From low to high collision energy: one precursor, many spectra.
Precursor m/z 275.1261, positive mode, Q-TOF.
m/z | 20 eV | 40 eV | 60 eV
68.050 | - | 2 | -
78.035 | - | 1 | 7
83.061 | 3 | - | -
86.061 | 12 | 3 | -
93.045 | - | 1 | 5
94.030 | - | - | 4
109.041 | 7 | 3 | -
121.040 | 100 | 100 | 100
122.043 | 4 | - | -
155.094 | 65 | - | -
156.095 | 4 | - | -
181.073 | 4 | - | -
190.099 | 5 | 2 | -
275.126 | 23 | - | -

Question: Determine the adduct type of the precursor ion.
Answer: [M+H]+
Question: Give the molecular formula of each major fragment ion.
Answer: 155.094 C6H11N4O+, 121.040 C6H5N2O+, 86.061 C4H8NO+
Question: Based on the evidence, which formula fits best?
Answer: C12H14N6O2
Question: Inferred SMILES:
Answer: O=C(Nc1cccnc1)N1CC(O)C(n2ccnn2)C1
